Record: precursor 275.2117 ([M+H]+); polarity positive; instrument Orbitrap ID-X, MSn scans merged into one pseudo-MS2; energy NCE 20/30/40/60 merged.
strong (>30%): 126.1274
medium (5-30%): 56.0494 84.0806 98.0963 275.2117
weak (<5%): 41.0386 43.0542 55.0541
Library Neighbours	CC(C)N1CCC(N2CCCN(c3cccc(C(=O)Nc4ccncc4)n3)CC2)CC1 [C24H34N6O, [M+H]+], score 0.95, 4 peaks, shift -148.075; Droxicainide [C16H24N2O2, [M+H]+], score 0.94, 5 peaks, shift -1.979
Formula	C17H26N2O
Smiles	C1CCCC(C(=O)Nc2c(C)cccc2C)N1CCC
Name	Ropivacaine
